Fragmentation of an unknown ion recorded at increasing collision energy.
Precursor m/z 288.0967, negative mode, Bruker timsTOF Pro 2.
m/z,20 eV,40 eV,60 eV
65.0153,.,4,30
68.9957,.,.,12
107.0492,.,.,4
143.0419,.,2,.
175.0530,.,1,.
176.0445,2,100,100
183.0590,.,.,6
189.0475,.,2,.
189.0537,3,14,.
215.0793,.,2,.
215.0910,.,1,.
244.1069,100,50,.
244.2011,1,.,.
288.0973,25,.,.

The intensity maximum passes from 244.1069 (C11H13F3N3-) at low energy to 176.0445 (C6H5F3N3-) at high energy.
- Which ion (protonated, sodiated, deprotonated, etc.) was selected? [M-H]-
- Main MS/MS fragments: 244.1069 C11H13F3N3-; 176.0445 C6H5F3N3-; 68.9957 CF3-
- Composition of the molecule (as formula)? C12H14F3N3O2
- Name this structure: (3R)-1-[2-methyl-6-(trifluoromethyl)pyrimidin-4-yl]piperidine-3-carboxylic acid
- Propose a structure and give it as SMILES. Cc1nc(N2CCCC(C(=O)O)C2)cc(C(F)(F)F)n1
